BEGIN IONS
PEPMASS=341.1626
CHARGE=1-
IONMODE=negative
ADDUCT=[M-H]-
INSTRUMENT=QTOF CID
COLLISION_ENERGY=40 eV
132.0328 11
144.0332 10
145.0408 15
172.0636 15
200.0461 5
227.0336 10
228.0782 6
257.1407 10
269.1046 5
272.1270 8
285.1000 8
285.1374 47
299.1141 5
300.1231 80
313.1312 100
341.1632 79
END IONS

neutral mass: 342.1692
precursor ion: C18H21N4O3-
fragments: 313.1312 C16H17N4O3-; 300.1231 C15H16N4O3-; 285.1374 C15H17N4O2-; 257.1407 C14H17N4O-; 172.0636 C10H8N2O-; 145.0408 C8H5N2O-; 144.0332 C8H4N2O-; 132.0328 C7H4N2O-
neutral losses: C2H4 (ethylene) to 313.1312
formula: C18H22N4O3
rdbe: 10
smiles: CCN1CCCN(C(=O)c2ccc3c(c2)[nH]c(=O)n3C2CC2)CC1=O
name: 1-cyclopropyl-5-(4-ethyl-3-oxo-1,4-diazepane-1-carbonyl)-2,3-dihydro-1H-1,3-benzodiazol-2-one
